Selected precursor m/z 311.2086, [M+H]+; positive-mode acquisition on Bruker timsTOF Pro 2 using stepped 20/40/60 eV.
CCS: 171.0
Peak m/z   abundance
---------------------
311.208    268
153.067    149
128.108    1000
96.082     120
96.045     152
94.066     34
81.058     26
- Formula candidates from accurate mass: C15H26N4O3 (+2.7 ppm), C13H23FN8 (-5.3 ppm), C15H26F4N2 (-6.1 ppm), C12H30N4O3S (-8.2 ppm), C15H29ClF2N2 (+8.4 ppm); 13 CHNOPSFCl formulas within 10 ppm
- Formula: C15H26N4O3
- Precursor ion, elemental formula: C15H27N4O3+
- Connectivity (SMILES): COC1CC(CN(C)Cc2cn(C)c(=O)n(C)c2=O)N(C)C1
